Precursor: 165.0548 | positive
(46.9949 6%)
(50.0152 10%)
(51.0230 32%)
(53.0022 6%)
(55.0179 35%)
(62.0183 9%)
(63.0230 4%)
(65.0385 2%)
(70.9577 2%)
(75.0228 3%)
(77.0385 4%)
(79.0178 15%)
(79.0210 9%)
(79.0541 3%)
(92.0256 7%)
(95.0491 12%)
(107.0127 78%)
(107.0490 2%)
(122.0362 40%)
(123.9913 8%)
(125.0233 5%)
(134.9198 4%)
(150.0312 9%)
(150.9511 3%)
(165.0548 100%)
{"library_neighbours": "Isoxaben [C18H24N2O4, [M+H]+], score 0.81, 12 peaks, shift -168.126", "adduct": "[M+H-H2O]+", "formula": "C9H10O4", "fragments": "122.0362 C7H6O2+; 107.0127 C6H3O2+; 95.0491 C6H7O+", "np_class": "Shikimates and Phenylpropanoids / Phenolic acids (C6-C1)", "groups": "carboxylic acid; methoxy; benzene ring", "smiles": "COc1cccc(OC)c1C(=O)O", "name": "2,6-DIMETHOXYBENZOIC ACID", "main_family": "Hypoxidaceae", "instrument": "Orbitrap ID-X, MSn scans merged into one pseudo-MS2", "collision_energy": "stepped or merged NCE 20/40/45/60"}
